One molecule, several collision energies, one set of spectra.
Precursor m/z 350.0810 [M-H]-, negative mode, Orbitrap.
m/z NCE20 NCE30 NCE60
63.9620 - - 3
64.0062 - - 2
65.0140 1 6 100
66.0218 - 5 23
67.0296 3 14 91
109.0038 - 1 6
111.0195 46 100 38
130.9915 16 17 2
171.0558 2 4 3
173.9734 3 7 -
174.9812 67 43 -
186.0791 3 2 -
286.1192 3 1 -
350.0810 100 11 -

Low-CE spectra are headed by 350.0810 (C15H16N3O5S-); high-CE spectra are headed by 65.0140 (C3HN2-).
Q: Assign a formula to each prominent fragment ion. 174.9812 C4H3N2O4S-, 130.9915 C3H3N2O2S-, 111.0195 C4H3N2O2-, 67.0296 C3H3N2-, 66.0218 C3H2N2-, 65.0140 C3HN2-
Neutral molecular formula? C15H17N3O5S
Enter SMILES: COc1ccccc1CN(C1CC1)S(=O)(=O)c1[nH]ncc1C(=O)O
